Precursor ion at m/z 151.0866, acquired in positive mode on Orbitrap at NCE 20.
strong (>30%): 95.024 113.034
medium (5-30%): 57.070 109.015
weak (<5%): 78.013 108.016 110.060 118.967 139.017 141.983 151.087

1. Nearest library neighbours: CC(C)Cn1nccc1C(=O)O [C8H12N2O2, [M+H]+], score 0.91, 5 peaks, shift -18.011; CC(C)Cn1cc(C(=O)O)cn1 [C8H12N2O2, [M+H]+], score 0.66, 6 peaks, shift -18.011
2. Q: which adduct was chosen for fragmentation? [M+H-H2O]+
3. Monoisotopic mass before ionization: 168.0899
4. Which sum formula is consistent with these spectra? C8H12N2O2
5. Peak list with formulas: 95.024 C4H3N2O+; 57.070 C4H9+
6. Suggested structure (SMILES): CCC(C)n1ccc(C(=O)O)n1
